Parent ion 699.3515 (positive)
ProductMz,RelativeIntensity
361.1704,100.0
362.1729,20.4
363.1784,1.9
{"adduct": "[2M+Na]+", "formula": "C18H24F2N2O2", "instrument": "Bruker timsTOF Pro 2", "collision_energy": "40 eV", "ccs": "259.2"}
